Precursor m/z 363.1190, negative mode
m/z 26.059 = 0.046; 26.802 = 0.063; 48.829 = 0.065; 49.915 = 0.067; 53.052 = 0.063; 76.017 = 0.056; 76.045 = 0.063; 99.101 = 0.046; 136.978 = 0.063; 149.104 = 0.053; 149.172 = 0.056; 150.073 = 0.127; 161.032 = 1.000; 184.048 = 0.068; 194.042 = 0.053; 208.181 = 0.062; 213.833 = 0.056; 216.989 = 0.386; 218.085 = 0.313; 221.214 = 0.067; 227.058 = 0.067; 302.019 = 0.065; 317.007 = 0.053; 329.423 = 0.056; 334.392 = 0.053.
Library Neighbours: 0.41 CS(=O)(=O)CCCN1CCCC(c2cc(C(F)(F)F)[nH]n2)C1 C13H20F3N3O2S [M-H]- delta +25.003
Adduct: [M-H]-
Candidate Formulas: C12H21ClN6O5 (+0.2 ppm), C16H15F3N6O (+0.9 ppm), C10H25FN4O5S2 (+3.4 ppm); 113 CHNOPSFCl formulas within 10 ppm
Formula: C16H15F3N6O
Smiles: O=C(c1cnn2cccnc12)N1CCCC(c2cc(C(F)(F)F)[nH]n2)C1
Instrument: Bruker timsTOF Pro 2
Collision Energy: 60 eV
Ccs: 189.3
